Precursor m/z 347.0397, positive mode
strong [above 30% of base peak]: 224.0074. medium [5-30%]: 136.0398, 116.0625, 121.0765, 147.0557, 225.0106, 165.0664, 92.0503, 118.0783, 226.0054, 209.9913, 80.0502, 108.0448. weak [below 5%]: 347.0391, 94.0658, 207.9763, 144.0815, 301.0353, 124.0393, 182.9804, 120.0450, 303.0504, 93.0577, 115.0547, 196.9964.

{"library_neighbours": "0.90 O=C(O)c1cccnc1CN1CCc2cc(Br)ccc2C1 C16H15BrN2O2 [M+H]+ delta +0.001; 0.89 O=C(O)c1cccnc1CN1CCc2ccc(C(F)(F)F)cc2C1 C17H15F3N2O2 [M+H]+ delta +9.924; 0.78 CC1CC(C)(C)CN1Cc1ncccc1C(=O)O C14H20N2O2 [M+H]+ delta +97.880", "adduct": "[M+H]+", "formula": "C16H15BrN2O2", "precursor_ion": "C16H16BrN2O2+", "smiles": "O=C(O)c1cccnc1CN1CCc2c(Br)cccc2C1", "name": "2-[(5-bromo-1,2,3,4-tetrahydroisoquinolin-2-yl)methyl]pyridine-3-carboxylic acid", "instrument": "Bruker timsTOF Pro 2", "collision_energy": "40 eV", "ccs": "170.6"}
